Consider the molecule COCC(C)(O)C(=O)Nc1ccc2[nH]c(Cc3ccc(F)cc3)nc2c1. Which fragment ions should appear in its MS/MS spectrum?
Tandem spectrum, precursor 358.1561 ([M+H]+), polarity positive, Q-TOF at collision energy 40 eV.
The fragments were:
above 30% of base peak: 268.0892
5-30%: 172.0512 242.1097 312.1520 324.1152 340.1466 358.1575
CCS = 196.2
